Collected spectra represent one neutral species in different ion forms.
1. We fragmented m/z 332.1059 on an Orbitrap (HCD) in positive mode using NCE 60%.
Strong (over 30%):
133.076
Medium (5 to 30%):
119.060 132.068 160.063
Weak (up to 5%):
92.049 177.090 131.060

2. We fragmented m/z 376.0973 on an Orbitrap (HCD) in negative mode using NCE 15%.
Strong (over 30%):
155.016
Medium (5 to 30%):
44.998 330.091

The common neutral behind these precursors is 331.0986 from 332.1059 as [M+H]+, 331.0991 from 376.0973 as [M+HCOO]-.
Formula	C16H17N3O3S
Fragments	from the [M+H]+ precursor, 160.063 C9H8N2O+; 133.076 C8H9N2+; 132.068 C8H8N2+; 119.060 C7H7N2+
Smiles	Cc1ccc(S(=O)(=O)N2c3ccccc3NCC2C(N)=O)cc1
